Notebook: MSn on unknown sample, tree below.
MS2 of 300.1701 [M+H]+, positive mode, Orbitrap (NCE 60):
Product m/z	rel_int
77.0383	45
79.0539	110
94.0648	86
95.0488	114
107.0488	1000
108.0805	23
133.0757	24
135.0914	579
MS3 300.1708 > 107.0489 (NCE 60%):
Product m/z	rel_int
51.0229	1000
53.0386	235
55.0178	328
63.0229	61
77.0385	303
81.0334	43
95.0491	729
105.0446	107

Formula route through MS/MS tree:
C17H22N3O2+ -(C10H15N3O)-> C7H7O+
FORMULA: C17H21N3O2
SMILES: CN(Cc1cccc(O)c1)C(=O)C1CCc2cnn(C)c2C1
